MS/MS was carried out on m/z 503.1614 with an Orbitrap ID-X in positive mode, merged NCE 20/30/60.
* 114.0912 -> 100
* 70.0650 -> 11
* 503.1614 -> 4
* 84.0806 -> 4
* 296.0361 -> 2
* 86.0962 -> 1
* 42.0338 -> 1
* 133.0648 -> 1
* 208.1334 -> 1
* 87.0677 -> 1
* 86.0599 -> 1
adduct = [M+H]+
formula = C25H28Cl2N4O3
fragments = 114.0912 C6H12NO+; 84.0806 C5H10N+; 70.0650 C4H8N+
smiles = CCCC(NC(=O)C(C#N)=Cc1nc(Cl)ccc1Cl)c1ccc(OCCN2CCOCC2)cc1
